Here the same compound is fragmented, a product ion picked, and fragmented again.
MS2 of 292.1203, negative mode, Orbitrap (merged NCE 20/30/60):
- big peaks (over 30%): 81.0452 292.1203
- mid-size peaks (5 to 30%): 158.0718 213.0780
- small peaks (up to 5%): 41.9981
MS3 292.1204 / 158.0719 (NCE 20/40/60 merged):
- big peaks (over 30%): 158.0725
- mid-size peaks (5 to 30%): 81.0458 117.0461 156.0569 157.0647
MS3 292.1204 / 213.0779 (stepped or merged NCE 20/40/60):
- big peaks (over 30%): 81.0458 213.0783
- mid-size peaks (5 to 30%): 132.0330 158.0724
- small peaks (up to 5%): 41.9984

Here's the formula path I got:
C16H14N5O-, minus C7H6N2O gives C9H8N3-
C16H14N5O-, minus C5H5N gives C11H9N4O-
Which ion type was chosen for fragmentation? [M-H]-. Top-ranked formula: C16H15N5O. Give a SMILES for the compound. Cc1nccn1-c1ccc(CNC(=O)c2cccnc2)cn1.
